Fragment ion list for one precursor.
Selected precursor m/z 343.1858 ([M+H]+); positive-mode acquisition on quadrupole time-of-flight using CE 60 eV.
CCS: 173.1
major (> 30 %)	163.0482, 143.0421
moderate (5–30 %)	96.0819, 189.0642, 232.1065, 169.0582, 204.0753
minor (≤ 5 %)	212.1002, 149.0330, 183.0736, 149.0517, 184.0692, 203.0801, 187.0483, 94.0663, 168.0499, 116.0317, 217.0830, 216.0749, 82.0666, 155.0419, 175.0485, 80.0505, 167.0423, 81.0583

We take [M+H]+, so the intact neutral weighs 343.1858 - 1.0073 = 342.1785 Da.
Candidate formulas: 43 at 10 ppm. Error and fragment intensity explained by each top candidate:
C10H27N6O5P +1.4 ppm, 89%
C15H21F3N6 +1.6 ppm, 89%
C16H26N2O6 -1.6 ppm, 65%
C14H31FN2O2S2 -7.5 ppm, 86%
C12H30N4O3S2 +7.6 ppm, 84%
Rather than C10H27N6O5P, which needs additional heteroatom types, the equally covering C15H21F3N6 is selected (+1.6 ppm, RDBE 7).
Peak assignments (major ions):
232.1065 C10H13F3N3+, loss of C5H9N3
204.0753 C8H9F3N3+, loss of C7H13N3
189.0642 C8H8F3N2+, loss of C7H14N4
169.0582 C8H7F2N2+, loss of C7H15FN4
163.0482 C6H6F3N2+, loss of C9H16N4
143.0421 C6H5F2N2+, loss of C9H17FN4
96.0819 C6H10N+, loss of C9H12F3N5
Structural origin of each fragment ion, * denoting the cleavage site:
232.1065 *CN1CCCC(c2ncc(C(F)(F)F)[nH]2)C1
96.0819 *CN1CCCC(*)C1
We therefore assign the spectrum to CCCn1ncnc1CN1CCCC(c2ncc(C(F)(F)F)[nH]2)C1, a compound of formula C15H21F3N6.
